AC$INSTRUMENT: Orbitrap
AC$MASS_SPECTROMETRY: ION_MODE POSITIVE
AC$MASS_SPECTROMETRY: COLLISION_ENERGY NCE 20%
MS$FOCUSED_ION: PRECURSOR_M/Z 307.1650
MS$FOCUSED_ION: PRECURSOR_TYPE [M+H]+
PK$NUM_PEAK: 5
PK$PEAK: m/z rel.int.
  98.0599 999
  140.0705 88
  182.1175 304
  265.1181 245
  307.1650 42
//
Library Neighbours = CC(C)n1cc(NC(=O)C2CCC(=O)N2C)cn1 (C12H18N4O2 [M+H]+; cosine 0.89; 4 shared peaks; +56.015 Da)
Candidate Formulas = C16H22N2O4 (-0.8 ppm), C16H28ClFS (-2.3 ppm), C11H22F4N2O3 (+3.5 ppm); 13 CHNOPSFCl formulas within 5 ppm
Formula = C16H22N2O4
Smiles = COc1cc(NC(=O)C2CCCC(=O)N2)ccc1OC(C)C
